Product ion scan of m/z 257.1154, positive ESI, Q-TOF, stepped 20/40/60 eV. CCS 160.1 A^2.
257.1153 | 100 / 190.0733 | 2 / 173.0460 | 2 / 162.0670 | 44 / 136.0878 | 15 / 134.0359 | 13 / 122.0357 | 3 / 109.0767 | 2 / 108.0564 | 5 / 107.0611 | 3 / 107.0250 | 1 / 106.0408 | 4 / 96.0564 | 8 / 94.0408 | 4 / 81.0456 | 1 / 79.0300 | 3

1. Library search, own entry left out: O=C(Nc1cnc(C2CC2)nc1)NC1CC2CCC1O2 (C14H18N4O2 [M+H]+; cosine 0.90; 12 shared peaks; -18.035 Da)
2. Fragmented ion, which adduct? [M+H]+
3. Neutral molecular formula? C12H12N6O
4. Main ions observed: 162.0670 C8H8N3O+; 136.0878 C7H10N3+; 134.0359 C6H4N3O+; 108.0564 C5H6N3+; 106.0408 C5H4N3+; 96.0564 C4H6N3+; 94.0408 C4H4N3+
5. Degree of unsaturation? 10
6. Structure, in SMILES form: Nc1nccnc1C(=O)Nc1cnc(C2CC2)nc1
7. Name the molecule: 3-amino-N-(2-cyclopropylpyrimidin-5-yl)pyrazine-2-carboxamide
